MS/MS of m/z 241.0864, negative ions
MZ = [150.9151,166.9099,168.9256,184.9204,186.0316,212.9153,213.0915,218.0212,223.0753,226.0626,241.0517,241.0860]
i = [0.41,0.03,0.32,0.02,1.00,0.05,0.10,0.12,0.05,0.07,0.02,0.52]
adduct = [M-H]-
candidate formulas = C7H18N2O5S (+0.1 ppm), C10H15ClN4O (+1.0 ppm), C15H14O3 (-2.6 ppm), C8H11FN6O2 (+3.8 ppm); 9 CHNOPSFCl formulas within 5 ppm
formula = C15H14O3
instrument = Orbitrap ID-X
collision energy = NCE 30
